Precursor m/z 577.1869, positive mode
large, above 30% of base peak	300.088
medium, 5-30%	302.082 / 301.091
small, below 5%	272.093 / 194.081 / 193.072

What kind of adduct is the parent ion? [2M+Na]+. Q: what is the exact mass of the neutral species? 277.0984. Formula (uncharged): C11H19NO5S. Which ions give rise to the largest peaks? 300.088 C11H19NNaO5S+. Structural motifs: carboxylic acid; amide; sulfone; pyrrolidine. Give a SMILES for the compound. N1(C(=O)CS(=O)(=O)C(C)C)CCCC1(C)C(=O)O. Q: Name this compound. 2-methyl-1-[2-(propane-2-sulfonyl)acetyl]pyrrolidine-2-carboxylic acid. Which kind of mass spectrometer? Bruker timsTOF Pro 2. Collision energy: stepped 20/40/60 eV. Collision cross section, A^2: 222.1.
